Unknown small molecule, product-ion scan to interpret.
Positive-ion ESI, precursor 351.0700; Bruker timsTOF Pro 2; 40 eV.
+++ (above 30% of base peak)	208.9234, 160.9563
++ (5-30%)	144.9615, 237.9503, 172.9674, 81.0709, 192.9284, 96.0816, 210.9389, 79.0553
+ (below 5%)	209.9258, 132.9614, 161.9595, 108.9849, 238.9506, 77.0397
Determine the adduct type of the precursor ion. [M+H]+
Monoisotopic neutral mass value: 350.0623
Elemental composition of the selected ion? C14H21Cl2N2O2S+
Which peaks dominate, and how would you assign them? 237.9503 C7H6Cl2NO2S+; 208.9234 C6H3Cl2O2S+; 192.9284 C6H3Cl2OS+; 96.0816 C6H10N+; 81.0709 C6H9+
Deduce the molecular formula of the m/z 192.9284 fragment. C6H3Cl2OS+
Neutral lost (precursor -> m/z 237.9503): C7H15N
Molecular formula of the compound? C14H20Cl2N2O2S
Hydrogen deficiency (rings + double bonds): 5
Which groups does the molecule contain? tertiary amine, sulfonamide, benzene ring, aryl chloride
Please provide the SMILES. CN(C)C1(CNS(=O)(=O)c2c(Cl)cccc2Cl)CCCC1
